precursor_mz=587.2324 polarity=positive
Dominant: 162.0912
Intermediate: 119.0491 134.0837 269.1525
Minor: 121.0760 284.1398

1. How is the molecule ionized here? [M+H]+
2. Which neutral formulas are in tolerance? C32H34N4O5S (+0.2 ppm), C34H31N6O2P (+0.9 ppm), C21H34ClF3N8O6 (+1.6 ppm), C22H41Cl2F4N4O3P (+3.7 ppm), C30H39ClF3O4P (+4.2 ppm); 319 CHNOPSFCl formulas within 5 ppm
3. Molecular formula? C32H34N4O5S
4. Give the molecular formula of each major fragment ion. 162.0912 C10H12NO+; 134.0837 C8H10N2+; 119.0491 C8H7O+
5. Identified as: Orexin 2 Receptor Agonist
6. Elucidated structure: COc1ccc(-c2cccc(C(=O)N(C)C)c2)cc1S(=O)(=O)Nc1cccc(NCCNC(=O)c2cccc(C)c2)c1
7. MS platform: Orbitrap ID-X
8. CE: NCE 30%
